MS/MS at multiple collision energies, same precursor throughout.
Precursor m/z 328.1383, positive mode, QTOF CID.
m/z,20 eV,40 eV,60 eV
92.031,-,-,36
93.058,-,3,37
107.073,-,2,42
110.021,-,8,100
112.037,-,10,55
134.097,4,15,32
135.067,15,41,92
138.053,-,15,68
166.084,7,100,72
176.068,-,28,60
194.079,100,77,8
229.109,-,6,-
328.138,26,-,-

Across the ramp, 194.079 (C8H11F3NO+) is the base peak at the low end and 110.021 (C3H3F3N+) at the high end.
adduct: [M+H]+
fragments: 194.079 C8H11F3NO+, 176.068 C8H9F3N+, 166.084 C7H11F3N+, 138.053 C5H7F3N+, 135.067 C6H7N4+, 112.037 C3H5F3N+, 110.021 C3H3F3N+, 92.031 C3H4F2N+
formula: C14H16F3N5O
smiles: O=C(Nc1ccnc2ccnn12)C1CCN(CC(F)(F)F)CC1
